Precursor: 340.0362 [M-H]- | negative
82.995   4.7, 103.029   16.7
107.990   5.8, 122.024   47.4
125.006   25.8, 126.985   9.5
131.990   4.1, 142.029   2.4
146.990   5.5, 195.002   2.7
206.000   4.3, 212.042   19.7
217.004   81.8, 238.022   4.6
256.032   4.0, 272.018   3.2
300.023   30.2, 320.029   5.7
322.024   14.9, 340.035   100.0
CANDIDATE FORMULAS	C12H17Cl2NO6 (+0.5 ppm), C11H9ClFN7O3 (-1.4 ppm), C9H13FN3O8P (+3.1 ppm), C14H10F3N3O2S (-3.2 ppm), C13H16N3O2PS2 (+3.9 ppm); 55 CHNOPSFCl formulas within 5 ppm
FORMULA	C14H10F3N3O2S
SMILES	O=C(NN=C(CC(=O)c1cccs1)C(F)(F)F)c1cccnc1
INSTRUMENT	Orbitrap ID-X
COLLISION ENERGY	NCE 20
